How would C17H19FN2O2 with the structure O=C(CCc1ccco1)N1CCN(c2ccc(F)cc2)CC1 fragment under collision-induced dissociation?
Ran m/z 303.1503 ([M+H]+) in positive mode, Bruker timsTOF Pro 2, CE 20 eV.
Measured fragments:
| m/z | rel. int. | ion |
|---|---|---|
| 81.0336 | 11 | C5H5O+ |
| 123.0445 | 2 | C7H7O2+ |
| 179.0987 | 3 | C10H12FN2+ |
| 181.1144 | 100 | C10H14FN2+ |
| 192.1027 | 3 | C11H14NO2+ |
| 260.1085 | 7 | C15H15FNO2+ |
| 303.1509 | 37 | C17H20FN2O2+ |
CCS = 166.7
